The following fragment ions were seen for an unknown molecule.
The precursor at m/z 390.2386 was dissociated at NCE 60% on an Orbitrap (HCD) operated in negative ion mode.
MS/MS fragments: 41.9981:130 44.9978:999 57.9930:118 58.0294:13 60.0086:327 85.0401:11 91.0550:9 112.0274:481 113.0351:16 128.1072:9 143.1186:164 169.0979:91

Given [M-H]-, one obtains M = 390.2386 + 1.0073 = 391.2459 Da.
Elemental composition C21H33N3O4 (-3.1 ppm, RDBE 7), picked from 17 formulas within 5 ppm.
Explained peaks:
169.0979 C8H13N2O2-, loss of C13H19NO2
143.1186 C7H15N2O-, loss of C14H17NO3
112.0274 C4H4N2O2-, loss of C17H28NO2
60.0086 CH2NO2-, loss of C20H30N2O2
57.9930 CNO2-, loss of C20H32N2O2
44.9978 CHO2-, loss of C20H31N3O2
41.9981 CNO-, loss of C20H32N2O3; cyanate
Q: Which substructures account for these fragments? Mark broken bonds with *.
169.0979 *C(=O)NC(C(=O)NC)C(C)(C)C
143.1186 *NC(C(=O)NC)C(C)(C)C
112.0274 *C(=O)NC(*)C(=O)NC
60.0086 *N(O)C=O
What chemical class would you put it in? Organic acids and derivatives > Peptidomimetics > Hybrid peptides
Spectrum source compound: CNC(=O)C(NC(=O)C(CCCc1ccccc1)C(C)N(O)C=O)C(C)(C)C, C21H33N3O4.
